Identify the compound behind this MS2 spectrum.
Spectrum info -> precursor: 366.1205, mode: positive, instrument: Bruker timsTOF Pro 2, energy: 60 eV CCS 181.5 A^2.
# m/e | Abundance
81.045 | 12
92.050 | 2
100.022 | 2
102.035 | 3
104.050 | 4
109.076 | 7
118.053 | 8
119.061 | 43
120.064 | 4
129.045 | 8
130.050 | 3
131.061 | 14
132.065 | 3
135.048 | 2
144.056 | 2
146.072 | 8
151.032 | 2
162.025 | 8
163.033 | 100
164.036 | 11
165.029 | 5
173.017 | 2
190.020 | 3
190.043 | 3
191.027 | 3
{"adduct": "[M+H]+", "fragments": "146.072 C8H8N3+; 131.061 C8H7N2+; 129.045 C8H5N2+; 109.076 C6H9N2+; 81.045 C4H5N2+", "formula": "C16H17F2N5OS", "rdbe": "10", "smiles": "CC(Cn1cccn1)NC(=O)Cn1c(SC(F)F)nc2ccccc21"}
